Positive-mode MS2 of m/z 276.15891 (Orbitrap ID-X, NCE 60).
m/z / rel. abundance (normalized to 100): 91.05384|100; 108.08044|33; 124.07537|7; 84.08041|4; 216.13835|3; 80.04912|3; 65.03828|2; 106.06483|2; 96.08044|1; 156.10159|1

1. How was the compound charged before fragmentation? [M+H]+
2. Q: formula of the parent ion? C16H22NO3+
3. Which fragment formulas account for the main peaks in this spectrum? 216.13835 C14H18NO+, 124.07537 C7H10NO+, 108.08044 C7H10N+, 91.05384 C7H7+, 84.08041 C5H10N+
4. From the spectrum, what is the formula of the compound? C16H21NO3
5. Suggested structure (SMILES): COC(=O)C12CCCN1CC(OCc1ccccc1)C2
